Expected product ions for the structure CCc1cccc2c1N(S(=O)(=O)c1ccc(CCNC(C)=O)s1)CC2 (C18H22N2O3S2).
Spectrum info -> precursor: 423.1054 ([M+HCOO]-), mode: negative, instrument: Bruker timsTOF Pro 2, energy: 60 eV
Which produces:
96.0036 83
144.0821 13
146.0976 100
146.9868 4
159.9605 6
